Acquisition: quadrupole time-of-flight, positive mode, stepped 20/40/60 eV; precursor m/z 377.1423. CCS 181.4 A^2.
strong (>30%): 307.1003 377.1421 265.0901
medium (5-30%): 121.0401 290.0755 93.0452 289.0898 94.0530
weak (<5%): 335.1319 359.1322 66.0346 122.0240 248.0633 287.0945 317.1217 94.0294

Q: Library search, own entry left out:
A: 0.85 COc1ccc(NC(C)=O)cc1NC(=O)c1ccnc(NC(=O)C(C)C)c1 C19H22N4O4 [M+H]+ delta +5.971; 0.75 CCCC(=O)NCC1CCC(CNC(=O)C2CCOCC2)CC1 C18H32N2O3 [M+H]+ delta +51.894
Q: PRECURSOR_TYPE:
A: [M+H]+
Q: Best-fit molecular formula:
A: C18H18F2N4O3
Q: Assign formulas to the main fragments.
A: 307.1003 C14H13F2N4O2+; 290.0755 C14H10F2N3O2+; 265.0901 C12H11F2N4O+; 121.0401 C6H5N2O+; 93.0452 C5H5N2+
Q: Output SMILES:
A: c1c(F)c(NC(C)=O)cc(NC(=O)c2ccnc(NC(=O)C(C)C)c2)c1F
